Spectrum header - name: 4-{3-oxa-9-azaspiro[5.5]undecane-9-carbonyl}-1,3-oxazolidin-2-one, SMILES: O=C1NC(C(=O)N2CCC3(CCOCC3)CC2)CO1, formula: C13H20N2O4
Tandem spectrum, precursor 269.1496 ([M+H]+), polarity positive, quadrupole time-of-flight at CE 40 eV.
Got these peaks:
m/z 79.0544 | i 0.22 | ann C6H7+ / m/z 86.0241 | i 0.28 | ann C3H4NO2+ / m/z 93.0701 | i 0.47 | ann C7H9+ / m/z 95.0858 | i 0.29 | ann C7H11+ /
m/z 110.0970 | i 0.21 | ann C7H12N+ / m/z 156.1386 | i 1.00 | ann C9H18NO+ / m/z 168.1384 | i 0.45 | ann C10H18NO+ / m/z 184.1335 | i 0.64 | ann C10H18NO2+
